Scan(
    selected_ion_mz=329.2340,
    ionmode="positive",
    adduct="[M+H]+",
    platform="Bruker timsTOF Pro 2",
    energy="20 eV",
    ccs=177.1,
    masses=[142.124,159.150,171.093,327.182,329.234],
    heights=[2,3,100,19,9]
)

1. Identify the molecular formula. C19H28N4O
2. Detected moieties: methoxy; secondary amine; tertiary amine; benzene ring; piperidine; imidazole
3. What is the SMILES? COC1CCN(CCNCc2cnc(C)n2-c2ccccc2)CC1
